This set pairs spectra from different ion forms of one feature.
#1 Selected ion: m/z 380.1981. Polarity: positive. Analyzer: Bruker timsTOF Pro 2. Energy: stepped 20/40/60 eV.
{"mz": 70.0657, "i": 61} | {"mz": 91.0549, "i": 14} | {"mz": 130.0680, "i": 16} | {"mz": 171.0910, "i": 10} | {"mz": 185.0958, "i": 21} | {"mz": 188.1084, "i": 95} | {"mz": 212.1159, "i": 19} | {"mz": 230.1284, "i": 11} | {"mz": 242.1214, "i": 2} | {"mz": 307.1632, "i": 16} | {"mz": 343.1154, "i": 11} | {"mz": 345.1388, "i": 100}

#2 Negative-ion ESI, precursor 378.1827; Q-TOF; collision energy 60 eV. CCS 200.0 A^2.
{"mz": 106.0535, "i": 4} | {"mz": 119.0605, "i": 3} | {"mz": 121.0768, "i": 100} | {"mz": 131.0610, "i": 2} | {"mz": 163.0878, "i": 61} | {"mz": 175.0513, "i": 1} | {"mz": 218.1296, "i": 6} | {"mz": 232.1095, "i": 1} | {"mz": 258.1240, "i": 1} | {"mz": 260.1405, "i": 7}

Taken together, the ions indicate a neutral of 379.1908 from 380.1981 as [M+H]+, 379.1900 from 378.1827 as [M-H]-.
From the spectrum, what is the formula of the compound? C22H25N3O3
What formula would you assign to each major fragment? from the [M-H]- precursor, 260.1405 C14H18N3O2-; 218.1296 C12H16N3O-; 163.0878 C9H11N2O-; 121.0768 C7H9N2-; 106.0535 C6H6N2-
What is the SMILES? CC(=O)N(C)c1cccc(NC(=O)C2CCCN2C(=O)Cc2ccccc2)c1
